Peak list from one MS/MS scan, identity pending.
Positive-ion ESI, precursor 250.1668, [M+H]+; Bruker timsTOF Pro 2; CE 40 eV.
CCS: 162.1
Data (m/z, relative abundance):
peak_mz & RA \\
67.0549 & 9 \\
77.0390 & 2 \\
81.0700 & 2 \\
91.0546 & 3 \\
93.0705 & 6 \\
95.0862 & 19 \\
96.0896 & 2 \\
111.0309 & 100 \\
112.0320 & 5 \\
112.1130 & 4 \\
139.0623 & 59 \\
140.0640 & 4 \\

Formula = C12H19N5O
Smiles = CCn1cc(NC(=O)N2CC3(CCCC3)C2)nn1
